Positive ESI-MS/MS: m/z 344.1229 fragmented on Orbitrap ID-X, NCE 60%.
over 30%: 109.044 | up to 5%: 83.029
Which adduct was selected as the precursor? [M+H]+
What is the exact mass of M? 343.1155
Anyone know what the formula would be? C18H18FN3OS
Q: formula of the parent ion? C18H19FN3OS+
Candidate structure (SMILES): Cc1ccccc1OCc1nnc(SCc2ccc(F)cc2)n1C
Known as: 3-[(4-fluorobenzyl)sulfanyl]-4-methyl-5-[(2-methylphenoxy)methyl]-4H-1,2,4-triazole
